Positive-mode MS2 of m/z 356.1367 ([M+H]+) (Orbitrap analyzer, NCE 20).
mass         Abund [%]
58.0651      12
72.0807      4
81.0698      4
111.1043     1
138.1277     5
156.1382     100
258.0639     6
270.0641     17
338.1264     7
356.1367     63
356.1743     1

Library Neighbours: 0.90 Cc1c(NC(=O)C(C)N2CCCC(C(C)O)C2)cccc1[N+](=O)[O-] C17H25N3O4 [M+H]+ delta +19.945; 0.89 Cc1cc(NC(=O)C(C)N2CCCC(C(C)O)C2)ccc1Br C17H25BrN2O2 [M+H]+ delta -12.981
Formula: C16H22ClN3O4
Fragments: 338.1264 C16H21ClN3O3+; 270.0641 C11H13ClN3O3+; 258.0639 C10H13ClN3O3+; 156.1382 C9H18NO+; 138.1277 C9H16N+; 81.0698 C6H9+; 72.0807 C4H10N+; 58.0651 C3H8N+
Smiles: CC(C(=O)Nc1cc([N+](=O)[O-])ccc1Cl)N(C)CC1CCCC1O
